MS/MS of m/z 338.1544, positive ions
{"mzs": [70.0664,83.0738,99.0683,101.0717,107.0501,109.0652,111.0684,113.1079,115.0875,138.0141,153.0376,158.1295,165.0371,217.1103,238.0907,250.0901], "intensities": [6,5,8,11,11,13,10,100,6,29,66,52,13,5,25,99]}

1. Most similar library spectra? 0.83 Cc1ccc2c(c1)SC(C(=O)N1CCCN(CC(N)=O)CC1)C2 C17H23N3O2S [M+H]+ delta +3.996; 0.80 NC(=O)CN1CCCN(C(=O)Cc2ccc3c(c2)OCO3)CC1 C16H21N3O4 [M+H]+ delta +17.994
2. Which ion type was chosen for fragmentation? [M+H]+
3. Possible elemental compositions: C12H22F2N5O2P (-2.4 ppm), C13H22ClF2N5O (-2.9 ppm), C16H23N3O3S (+3.3 ppm), C14H25F2N3S2 (+3.9 ppm), C13H21F2N3O5 (+6.5 ppm); 46 CHNOPSFCl formulas within 10 ppm
4. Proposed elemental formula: C16H23N3O3S
5. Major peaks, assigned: 250.0901 C13H16NO2S+, 238.0907 C12H16NO2S+, 165.0371 C9H9OS+, 158.1295 C7H16N3O+, 153.0376 C8H9OS+, 113.1079 C6H13N2+, 109.0652 C7H9O+, 101.0717 C4H9N2O+
6. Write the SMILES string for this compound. COc1cccc(SCC(=O)N2CCCN(CC(N)=O)CC2)c1
7. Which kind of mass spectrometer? Bruker timsTOF Pro 2
8. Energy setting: 40 eV
9. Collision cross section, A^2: 172.9
